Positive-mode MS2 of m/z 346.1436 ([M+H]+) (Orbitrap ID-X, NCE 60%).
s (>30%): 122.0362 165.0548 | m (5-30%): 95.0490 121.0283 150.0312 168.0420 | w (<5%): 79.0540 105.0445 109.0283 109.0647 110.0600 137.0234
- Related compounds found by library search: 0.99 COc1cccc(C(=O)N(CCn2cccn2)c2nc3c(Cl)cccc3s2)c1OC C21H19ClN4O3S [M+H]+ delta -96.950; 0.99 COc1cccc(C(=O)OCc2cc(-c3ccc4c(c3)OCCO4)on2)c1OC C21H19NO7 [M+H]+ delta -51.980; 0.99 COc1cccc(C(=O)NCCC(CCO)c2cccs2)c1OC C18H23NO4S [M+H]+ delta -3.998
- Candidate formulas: C22H19NO3 (-0.5 ppm), C13H29FNO2PS2 (+0.5 ppm), C12H28NO6PS (-3.4 ppm); 32 CHNOPSFCl formulas within 5 ppm
- Elemental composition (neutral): C22H19NO3
- What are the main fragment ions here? 165.0548 C9H9O3+; 150.0312 C8H6O3+; 122.0362 C7H6O2+
- Neutral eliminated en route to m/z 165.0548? C13H11N
- Annotation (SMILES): COc1cccc(C(=O)Nc2ccc3c(c2)Cc2ccccc2-3)c1OC
- Name: N-(9H-fluoren-2-yl)-2,3-dimethoxybenzamide
